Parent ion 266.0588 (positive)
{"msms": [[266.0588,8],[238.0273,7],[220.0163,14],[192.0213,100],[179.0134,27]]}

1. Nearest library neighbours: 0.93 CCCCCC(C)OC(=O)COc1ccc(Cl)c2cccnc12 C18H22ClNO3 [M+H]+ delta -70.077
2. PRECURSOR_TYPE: [M+H]+
3. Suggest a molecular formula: C13H12ClNO3
4. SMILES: CCOC(=O)COc1ccc(Cl)c2cccnc12
5. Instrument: Orbitrap ID-X
6. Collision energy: 30% (normalized)
